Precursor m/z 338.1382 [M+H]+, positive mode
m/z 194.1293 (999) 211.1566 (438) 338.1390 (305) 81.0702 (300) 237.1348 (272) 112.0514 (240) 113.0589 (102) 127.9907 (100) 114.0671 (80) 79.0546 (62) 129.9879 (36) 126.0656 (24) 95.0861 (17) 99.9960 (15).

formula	C15H20ClN5O2
fragments	237.1348 C11H17N4O2+, 211.1566 C10H19N4O+, 194.1293 C10H16N3O+, 112.0514 C4H6N3O+, 81.0702 C6H9+
groups	amide, aryl chloride
smiles	C1CCC(NC(=O)c2cc(Cl)c[nH]2)C(Cc2n[nH]c(=O)n2C)C1
instrument	Bruker timsTOF Pro 2
collision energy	stepped 20/40/60 eV
ccs	184.6
